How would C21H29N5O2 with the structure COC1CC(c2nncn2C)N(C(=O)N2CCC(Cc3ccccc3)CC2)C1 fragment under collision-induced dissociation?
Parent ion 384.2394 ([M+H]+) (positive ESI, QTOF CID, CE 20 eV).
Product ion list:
202.124 | 93 / 209.104 | 100 / 285.172 | 24 / 301.192 | 27 / 384.241 | 78
